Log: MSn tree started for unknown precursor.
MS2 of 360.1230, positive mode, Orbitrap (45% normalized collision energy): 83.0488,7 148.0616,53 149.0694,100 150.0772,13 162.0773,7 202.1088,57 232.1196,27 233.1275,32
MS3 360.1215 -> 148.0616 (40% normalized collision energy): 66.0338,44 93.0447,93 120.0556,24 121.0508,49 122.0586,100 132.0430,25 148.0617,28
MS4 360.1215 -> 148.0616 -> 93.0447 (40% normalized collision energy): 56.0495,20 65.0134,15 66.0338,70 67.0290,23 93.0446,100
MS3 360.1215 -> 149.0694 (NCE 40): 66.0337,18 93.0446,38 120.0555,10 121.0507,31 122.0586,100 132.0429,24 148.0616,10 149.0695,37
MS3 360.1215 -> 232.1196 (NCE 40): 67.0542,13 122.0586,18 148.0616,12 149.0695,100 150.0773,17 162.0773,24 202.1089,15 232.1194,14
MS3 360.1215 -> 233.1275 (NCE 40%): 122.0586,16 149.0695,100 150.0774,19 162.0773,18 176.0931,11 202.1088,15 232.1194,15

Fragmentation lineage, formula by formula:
C17H19ClN5O2+ -(C11H13ClO2)-> C6H6N5+ -(CHN3)-> C5H5N2+
C17H19ClN5O2+ -(C11H12ClO2)-> C6H7N5+
C17H19ClN5O2+ -(C6H5ClO)-> C11H14N5O+
Adduct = [M+H]+
Formula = C17H18ClN5O2
Class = Pyrazolo3,4-dpyrimidines
Smiles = Nc1ncnc2c1c(COc1cccc(Cl)c1)nn2C1CCOCC1
